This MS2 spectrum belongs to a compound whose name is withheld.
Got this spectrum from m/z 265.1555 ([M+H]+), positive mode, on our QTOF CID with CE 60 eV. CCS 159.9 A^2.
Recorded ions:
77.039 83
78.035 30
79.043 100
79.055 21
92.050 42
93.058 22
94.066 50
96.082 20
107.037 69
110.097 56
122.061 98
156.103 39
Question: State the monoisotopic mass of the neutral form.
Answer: 264.1474
Question: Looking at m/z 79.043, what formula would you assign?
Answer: C5H5N+
Question: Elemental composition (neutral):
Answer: C14H20N2O3
Question: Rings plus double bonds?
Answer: 6
Question: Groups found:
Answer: carboxylic acid, methoxy, tertiary amine, pyridine, piperidine
Question: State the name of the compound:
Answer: 1-[(6-methoxypyridin-2-yl)methyl]-4-methylpiperidine-4-carboxylic acid
Question: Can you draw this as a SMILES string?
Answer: COc1cccc(CN2CCC(C)(C(=O)O)CC2)n1
